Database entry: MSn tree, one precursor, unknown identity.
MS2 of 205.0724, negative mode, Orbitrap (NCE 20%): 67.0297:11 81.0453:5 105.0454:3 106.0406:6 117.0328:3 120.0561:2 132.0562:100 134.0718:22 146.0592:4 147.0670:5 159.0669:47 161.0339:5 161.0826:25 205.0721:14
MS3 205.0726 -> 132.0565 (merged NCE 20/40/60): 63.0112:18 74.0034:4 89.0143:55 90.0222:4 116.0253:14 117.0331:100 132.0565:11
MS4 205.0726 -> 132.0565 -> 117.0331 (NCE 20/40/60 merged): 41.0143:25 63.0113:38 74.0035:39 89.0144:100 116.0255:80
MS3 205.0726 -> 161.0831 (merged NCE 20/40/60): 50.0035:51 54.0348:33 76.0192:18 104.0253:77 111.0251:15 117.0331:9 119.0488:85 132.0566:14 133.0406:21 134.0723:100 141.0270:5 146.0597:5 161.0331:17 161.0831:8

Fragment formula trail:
C9H9N4O2- -(C2H3NO2)-> C7H6N3- -(CH3)-> C6H3N3-
C9H9N4O2- -(CO2)-> C8H9N4-
1. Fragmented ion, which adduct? [M-H]-
2. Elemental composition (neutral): C9H10N4O2
3. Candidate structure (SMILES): Cn1cc(-c2ccn(CC(=O)O)n2)cn1
